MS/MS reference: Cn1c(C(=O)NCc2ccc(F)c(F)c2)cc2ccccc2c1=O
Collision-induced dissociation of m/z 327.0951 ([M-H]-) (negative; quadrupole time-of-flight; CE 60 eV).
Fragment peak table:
93.0150:9[C6H2F-] 103.0556:8 113.0202:14[C6H3F2-] 115.0424:100[C8H5N-] 128.0500:14[C9H6N-] 131.0495:3 143.0371:5[C9H5NO-] 158.0610:6[C10H8NO-]
Ion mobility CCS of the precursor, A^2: 176.9
